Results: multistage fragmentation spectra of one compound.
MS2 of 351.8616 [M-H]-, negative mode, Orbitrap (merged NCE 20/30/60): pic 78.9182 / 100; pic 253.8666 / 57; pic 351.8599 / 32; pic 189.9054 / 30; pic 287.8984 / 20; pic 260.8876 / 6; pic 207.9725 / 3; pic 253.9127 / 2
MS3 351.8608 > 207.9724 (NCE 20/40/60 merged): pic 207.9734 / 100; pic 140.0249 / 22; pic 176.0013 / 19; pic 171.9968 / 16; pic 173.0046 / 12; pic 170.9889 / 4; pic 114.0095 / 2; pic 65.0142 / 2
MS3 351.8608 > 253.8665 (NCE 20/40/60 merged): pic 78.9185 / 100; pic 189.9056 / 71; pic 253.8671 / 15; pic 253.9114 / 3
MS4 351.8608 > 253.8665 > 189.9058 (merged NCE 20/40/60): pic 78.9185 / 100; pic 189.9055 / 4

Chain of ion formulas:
C8H4BrClN3O2S2- -(C3H2N2S)-> C5H2BrClNO2S- -(O2S)-> C5H2BrClN-
FORMULA: C8H5BrClN3O2S2
SMILES: n1ccsc1NS(=O)(=O)c1cnc(Cl)c(Br)c1
